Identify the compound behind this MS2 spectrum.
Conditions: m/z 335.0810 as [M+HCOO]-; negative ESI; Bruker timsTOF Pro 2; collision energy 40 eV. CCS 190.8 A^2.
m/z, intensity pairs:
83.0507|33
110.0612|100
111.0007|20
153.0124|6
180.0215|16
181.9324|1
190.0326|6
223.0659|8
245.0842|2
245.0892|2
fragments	111.0007 C4H3N2S-; 110.0612 C6H8NO-; 83.0507 C5H7O-
formula	C13H14N4O2S
rdbe	9
groups	carboxylic acid; aniline nitrogen; pyridine; piperidine
smiles	O=C(O)C1CCCN(c2nnc(-c3ccccn3)s2)C1
